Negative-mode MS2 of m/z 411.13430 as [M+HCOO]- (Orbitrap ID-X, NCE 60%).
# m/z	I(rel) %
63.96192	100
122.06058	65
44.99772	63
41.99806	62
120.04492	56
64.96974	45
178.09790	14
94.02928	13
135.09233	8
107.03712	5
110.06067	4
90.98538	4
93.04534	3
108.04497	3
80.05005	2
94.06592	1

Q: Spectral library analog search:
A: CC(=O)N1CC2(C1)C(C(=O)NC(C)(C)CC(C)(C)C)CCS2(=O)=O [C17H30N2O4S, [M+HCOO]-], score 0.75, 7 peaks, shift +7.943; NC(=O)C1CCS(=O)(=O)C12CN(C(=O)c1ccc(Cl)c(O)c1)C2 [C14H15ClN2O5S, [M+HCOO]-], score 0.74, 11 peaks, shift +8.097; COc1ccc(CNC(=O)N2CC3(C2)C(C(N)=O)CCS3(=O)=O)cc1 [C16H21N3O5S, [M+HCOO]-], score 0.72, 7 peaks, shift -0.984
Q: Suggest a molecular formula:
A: C16H22N4O4S
Q: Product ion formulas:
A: 122.06058 C7H8NO-, 63.96192 O2S-, 41.99806 CNO-
Q: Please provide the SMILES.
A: CC(C)Nc1ccc(C(=O)N2CC3(C2)C(C(N)=O)CCS3(=O)=O)cn1
